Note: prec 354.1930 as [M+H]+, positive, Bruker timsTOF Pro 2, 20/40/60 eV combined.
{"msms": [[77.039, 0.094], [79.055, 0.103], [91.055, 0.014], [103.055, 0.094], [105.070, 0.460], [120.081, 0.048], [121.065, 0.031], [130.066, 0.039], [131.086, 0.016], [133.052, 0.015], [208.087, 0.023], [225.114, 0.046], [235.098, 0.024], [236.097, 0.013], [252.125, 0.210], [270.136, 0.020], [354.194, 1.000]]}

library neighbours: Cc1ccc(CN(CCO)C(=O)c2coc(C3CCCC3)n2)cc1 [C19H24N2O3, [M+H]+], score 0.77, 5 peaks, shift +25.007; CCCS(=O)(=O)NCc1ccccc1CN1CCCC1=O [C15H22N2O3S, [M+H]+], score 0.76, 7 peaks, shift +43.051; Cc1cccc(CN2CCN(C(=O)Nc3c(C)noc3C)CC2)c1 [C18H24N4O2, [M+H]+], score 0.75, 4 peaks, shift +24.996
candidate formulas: C19H23N5O2 (+1.6 ppm), C14H23F4N5O (+5.2 ppm), C12H28FN7S2 (+7.2 ppm); 35 CHNOPSFCl formulas within 10 ppm
formula: C19H23N5O2
fragments: 252.125 C14H14N5+; 105.070 C8H9+; 103.055 C8H7+; 79.055 C6H7+; 77.039 C6H5+
diagnostic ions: 77.039 = phenyl
smiles: Cn1cc2c(NCc3cccc(COC4CCOCC4)c3)ncnc2n1
name: 2-methyl-N-({3-[(oxan-4-yloxy)methyl]phenyl}methyl)-2H-pyrazolo[3,4-d]pyrimidin-4-amine
